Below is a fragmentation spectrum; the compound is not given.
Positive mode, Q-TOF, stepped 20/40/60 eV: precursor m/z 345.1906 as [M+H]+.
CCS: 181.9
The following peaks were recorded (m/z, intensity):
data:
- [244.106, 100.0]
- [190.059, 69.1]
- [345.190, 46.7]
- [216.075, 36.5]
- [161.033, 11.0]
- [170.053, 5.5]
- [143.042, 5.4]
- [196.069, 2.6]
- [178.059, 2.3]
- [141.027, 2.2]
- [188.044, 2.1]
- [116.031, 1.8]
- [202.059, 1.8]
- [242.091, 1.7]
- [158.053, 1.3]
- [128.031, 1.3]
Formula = C16H23F3N4O
Rdbe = 6
Smiles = Cc1cc(C(F)(F)F)nc(N2CCC(NC3CCOCC3)CC2)n1
